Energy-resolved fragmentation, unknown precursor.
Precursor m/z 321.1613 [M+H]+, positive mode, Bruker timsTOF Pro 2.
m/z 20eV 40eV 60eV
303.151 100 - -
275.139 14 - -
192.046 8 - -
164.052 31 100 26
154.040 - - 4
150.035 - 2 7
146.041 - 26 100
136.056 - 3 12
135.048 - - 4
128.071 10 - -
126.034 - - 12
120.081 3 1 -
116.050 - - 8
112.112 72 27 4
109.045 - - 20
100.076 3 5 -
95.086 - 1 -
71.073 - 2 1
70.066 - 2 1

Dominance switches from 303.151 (C17H20FN2O2+) to 146.041 (C9H5FN+) across the collision energy range.
1. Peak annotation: 303.151 C17H20FN2O2+; 275.139 C15H19N2O3+; 164.052 C9H7FNO+; 146.041 C9H5FN+; 136.056 C8H7FN+; 126.034 C9H4N+; 112.112 C7H14N+; 109.045 C7H6F+
2. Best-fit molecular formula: C17H21FN2O3
3. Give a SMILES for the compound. CC(C)(O)CN(C(=O)CC1C(=O)Nc2c(F)cccc21)C1CC1
